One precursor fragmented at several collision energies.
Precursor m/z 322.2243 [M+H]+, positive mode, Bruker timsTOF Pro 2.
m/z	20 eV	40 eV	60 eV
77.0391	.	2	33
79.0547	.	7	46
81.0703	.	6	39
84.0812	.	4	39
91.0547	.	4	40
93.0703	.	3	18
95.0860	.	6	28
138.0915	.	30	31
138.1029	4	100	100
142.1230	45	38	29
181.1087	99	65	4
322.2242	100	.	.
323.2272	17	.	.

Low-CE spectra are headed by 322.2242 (C16H28N5O2+); high-CE spectra are headed by 138.1029 (C7H12N3+).
FRAGMENTS: 181.1087 C8H13N4O+; 142.1230 C8H16NO+; 138.1029 C7H12N3+; 138.0915 C8H12NO+; 95.0860 C7H11+; 93.0703 C7H9+; 91.0547 C7H7+; 84.0812 C5H10N+
FORMULA: C16H27N5O2
SMILES: C1COCCC12CCN(C(=O)NCc1n[nH]c(C(C)(C)C)n1)C2
